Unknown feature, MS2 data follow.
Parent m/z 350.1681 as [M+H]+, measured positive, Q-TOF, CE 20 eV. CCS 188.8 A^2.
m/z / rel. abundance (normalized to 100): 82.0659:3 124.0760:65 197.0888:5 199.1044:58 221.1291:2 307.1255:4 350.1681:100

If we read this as [M+H]+, the neutral should be 350.1681 - 1.0073 = 349.1608 Da.
Searched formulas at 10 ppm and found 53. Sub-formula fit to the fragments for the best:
C11H21F2N9S -0.1 ppm, 100%
C13H19N9O3 -0.8 ppm, 100%
C15H22F3N3O3 -1.4 ppm, 100%
C18H21F2N3O2 +1.8 ppm, 100%
C10H20FN9O4 -4.0 ppm, 100%
Spectrum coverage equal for C18H21F2N3O2 and C13H19N9O3. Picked C18H21F2N3O2, +1.8 ppm, RDBE 9.
Annotated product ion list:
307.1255 C16H17F2N2O2+, loss of C2H5N
199.1044 C10H13F2N2+, loss of C8H9NO2
197.0888 C10H11F2N2+, loss of C8H11NO2
124.0760 C7H10NO+, loss of C11H12F2N2O
82.0659 C5H8N+, loss of C13H14F2N2O2
Fragmentation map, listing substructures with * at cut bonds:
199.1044 *N1CCN(c2cc(F)ccc2F)CC1
197.0888 *N1CCN(c2cc(F)ccc2F)CC1
124.0760 *C(C)c1c(C)noc1C
Final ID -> Cc1noc(C)c1C(C)C(=O)N1CCN(c2cc(F)ccc2F)CC1 | C18H21F2N3O2
